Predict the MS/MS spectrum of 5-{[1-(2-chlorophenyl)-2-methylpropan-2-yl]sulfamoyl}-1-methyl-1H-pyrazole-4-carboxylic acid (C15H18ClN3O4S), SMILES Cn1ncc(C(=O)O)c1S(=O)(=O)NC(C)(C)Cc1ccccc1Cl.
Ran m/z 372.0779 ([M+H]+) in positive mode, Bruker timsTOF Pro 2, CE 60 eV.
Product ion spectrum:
strong (>30%): 82.0300 83.0611 125.0155 127.0503 145.0070
medium (5-30%): 97.0403 109.0410 206.0222
